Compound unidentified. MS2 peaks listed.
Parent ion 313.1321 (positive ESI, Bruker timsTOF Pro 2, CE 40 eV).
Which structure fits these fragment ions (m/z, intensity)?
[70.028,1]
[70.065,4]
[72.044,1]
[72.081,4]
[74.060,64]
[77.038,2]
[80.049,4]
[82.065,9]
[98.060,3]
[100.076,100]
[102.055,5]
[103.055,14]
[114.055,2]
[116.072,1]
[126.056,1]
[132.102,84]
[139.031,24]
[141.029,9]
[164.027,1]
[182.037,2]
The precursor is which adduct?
[M+H]+
Molecular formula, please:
C15H21ClN2O3
Proposed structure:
COCC1CN(C(=O)NCCc2ccccc2Cl)CCO1
